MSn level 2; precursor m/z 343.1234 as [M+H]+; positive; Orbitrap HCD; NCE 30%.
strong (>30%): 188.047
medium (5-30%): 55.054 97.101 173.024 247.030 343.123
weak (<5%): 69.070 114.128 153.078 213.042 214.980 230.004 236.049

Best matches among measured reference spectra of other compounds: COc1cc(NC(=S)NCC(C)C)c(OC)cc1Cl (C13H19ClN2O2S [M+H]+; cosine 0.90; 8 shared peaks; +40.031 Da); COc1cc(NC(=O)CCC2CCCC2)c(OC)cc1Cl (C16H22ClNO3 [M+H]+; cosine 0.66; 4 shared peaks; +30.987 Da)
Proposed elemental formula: C16H23ClN2O2S
Which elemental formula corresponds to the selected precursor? C16H24ClN2O2S+
Peak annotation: 247.030 C9H12ClN2O2S+, 230.004 C9H9ClNO2S+, 188.047 C8H11ClNO2+, 173.024 C7H8ClNO2+, 114.128 C7H16N+, 97.101 C7H13+, 55.054 C4H7+
Write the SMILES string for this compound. COc1cc(NC(=S)NC2CCCCCC2)c(OC)cc1Cl
Assigned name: N-(4-chloro-2,5-dimethoxyphenyl)-N'-cycloheptylthiourea
